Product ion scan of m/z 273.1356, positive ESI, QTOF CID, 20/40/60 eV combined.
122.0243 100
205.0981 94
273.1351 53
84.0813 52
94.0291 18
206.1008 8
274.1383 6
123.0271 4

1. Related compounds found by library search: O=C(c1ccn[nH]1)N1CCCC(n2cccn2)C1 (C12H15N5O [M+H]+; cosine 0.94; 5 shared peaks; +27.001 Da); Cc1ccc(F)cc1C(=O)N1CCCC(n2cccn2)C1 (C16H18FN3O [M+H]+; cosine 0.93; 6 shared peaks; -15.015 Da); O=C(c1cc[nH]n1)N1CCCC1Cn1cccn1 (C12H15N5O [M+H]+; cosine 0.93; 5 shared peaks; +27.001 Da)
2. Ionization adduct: [M+H]+
3. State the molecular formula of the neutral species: C14H16N4O2
4. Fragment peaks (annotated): 205.0981 C11H13N2O2+; 122.0243 C6H4NO2+; 94.0291 C5H4NO+; 84.0813 C5H10N+
5. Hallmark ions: 84.0813 = tetrahydropyridinium (piperidine type)
6. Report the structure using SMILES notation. O=C(c1ccc(O)nc1)N1CCCC(n2ccnc2)C1
